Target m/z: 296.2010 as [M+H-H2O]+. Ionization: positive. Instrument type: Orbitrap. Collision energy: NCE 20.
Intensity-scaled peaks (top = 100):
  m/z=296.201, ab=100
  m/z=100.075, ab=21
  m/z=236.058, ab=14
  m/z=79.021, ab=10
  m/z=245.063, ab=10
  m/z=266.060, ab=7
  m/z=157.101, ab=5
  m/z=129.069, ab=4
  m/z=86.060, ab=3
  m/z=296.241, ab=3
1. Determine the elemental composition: C20H27NO2
2. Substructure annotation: alcohol; tertiary amine; benzene ring; morpholine; alkyne
3. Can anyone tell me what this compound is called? 1-cyclopentyl-5-(morpholin-4-yl)-1-phenylpent-3-yn-1-ol
4. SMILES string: OC(CC#CCN1CCOCC1)(c1ccccc1)C1CCCC1
